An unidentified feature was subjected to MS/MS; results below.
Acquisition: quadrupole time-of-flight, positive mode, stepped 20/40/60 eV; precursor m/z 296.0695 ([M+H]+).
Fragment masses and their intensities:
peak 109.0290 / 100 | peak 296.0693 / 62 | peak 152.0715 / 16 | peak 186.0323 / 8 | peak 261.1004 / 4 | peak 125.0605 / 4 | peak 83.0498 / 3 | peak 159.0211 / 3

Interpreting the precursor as [M+H]+ gives M = 296.0695 - 1.0073, i.e. 295.0622 Da.
Accurate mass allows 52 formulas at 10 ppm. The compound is C14H14ClNO4 (+3.7 ppm, 8 rings plus double bonds).
What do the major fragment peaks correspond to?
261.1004 C14H15NO4+, loss of a chlorine radical (Cl)
186.0323 C8H9ClNO2+, loss of C6H6O2
152.0715 C8H10NO2+, loss of C6H5ClO2
109.0290 C6H5O2+, loss of C8H10ClNO2
Substructures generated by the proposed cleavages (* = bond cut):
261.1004 *c1cc(OC)c(OC)cc1NC(=O)c1ccoc1C
186.0323 *Nc1cc(OC)c(OC)cc1Cl
152.0715 *Nc1cc(OC)c(OC)cc1*
109.0290 *C(=O)c1ccoc1C
Compound: N-(2-chloro-4,5-dimethoxyphenyl)-2-methylfuran-3-carboxamide. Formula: C14H14ClNO4. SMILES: COc1cc(Cl)c(NC(=O)c2ccoc2C)cc1OC.
